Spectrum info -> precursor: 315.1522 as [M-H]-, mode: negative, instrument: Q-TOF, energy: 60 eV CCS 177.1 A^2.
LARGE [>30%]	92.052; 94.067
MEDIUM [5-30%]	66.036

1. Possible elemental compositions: C15H22F2N2O3 (-1.2 ppm), C18H21FN2O2 (+2.4 ppm), C18H24N2OS (-4.6 ppm); 35 CHNOPSFCl formulas within 10 ppm
2. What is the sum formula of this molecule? C18H21FN2O2
3. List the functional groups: amide, nitrile, benzene ring, aryl fluoride
4. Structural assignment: c1(C2OCCC2CNC(=O)C2(C#N)CCCC2)ccc(F)cc1
